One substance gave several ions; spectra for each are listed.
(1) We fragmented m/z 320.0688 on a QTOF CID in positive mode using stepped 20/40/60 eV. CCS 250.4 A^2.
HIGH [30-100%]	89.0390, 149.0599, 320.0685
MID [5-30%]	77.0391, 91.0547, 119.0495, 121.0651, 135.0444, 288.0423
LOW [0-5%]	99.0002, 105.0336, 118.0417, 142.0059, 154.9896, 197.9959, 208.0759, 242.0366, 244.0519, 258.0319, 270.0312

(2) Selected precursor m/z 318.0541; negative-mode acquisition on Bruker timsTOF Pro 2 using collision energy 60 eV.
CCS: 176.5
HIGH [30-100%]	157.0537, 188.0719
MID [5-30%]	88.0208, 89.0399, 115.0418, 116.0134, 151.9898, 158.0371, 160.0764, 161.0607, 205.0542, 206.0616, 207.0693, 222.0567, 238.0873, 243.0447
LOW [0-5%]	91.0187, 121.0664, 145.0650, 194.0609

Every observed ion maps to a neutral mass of 319.0615 from 320.0688 as [M+H]+; 319.0614 from 318.0541 as [M-H]-.
Q: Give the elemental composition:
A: C16H14ClNO4
Q: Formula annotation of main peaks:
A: from the [M-H]- precursor, 207.0693 C14H9NO-, 206.0616 C14H8NO-, 205.0542 C14H7NO-, 151.9898 C7H3ClNO-, 116.0134 C7H2NO-
Q: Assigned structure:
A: c1(NC(=O)c2cccc(COC)c2)ccc(C(=O)O)c(Cl)c1
